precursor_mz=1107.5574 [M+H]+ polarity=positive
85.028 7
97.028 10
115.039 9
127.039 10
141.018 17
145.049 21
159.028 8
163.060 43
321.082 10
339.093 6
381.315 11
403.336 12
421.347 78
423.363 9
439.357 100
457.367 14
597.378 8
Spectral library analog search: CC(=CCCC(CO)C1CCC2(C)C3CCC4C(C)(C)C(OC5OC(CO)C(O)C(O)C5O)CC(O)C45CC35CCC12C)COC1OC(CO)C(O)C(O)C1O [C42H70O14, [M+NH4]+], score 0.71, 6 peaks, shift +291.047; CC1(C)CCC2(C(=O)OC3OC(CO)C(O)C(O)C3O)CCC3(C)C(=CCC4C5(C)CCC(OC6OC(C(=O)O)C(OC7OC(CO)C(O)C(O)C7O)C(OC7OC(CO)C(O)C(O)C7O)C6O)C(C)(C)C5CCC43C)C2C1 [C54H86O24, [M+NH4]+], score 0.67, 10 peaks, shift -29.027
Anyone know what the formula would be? C53H86O24
Identify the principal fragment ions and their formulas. 163.060 C6H11O5+; 145.049 C6H9O4+; 141.018 C6H5O4+; 127.039 C6H7O3+; 97.028 C5H5O2+
Compound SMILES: C1(OC2C(O)C(C)(C)CC3C4=CCC5C6(C)CCC(OC7OC(C(=O)O)C(O)C(O)C7OC7OC(CO)C(O)C(O)C7O)C(C)(CO)C6CCC5(C)C4(C)CCC32C)OCC(O)C(OC2OC(CO)C(O)C(O)C2O)C1O
MS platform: Orbitrap ID-X
Collision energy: NCE 20
